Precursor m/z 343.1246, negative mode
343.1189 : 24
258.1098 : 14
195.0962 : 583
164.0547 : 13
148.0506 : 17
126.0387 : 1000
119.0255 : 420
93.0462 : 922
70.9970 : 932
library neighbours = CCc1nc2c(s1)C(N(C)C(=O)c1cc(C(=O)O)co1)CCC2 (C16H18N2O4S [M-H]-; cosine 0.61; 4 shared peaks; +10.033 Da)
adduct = [M-H]-
candidate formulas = C12H23F3N4S2 (+0.7 ppm), C11H22F2N4O4S (-3.2 ppm), C17H20N4O2S (+3.4 ppm), C13H26ClFN2O3S (-5.2 ppm); 70 CHNOPSFCl formulas within 10 ppm
formula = C17H20N4O2S
fragments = 195.0962 C10H15N2S-; 126.0387 C6H8NS-; 93.0462 C5H5N2-
groups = amide; pyridine; thiazole
smiles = CCc1nc2c(s1)C(N(C)C(=O)C(=O)Nc1cccnc1)CCC2
name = N-(2-ethyl-4,5,6,7-tetrahydro-1,3-benzothiazol-7-yl)-N-methyl-N'-(pyridin-3-yl)ethanediamide
instrument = Bruker timsTOF Pro 2
collision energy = 40 eV
ccs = 188.4
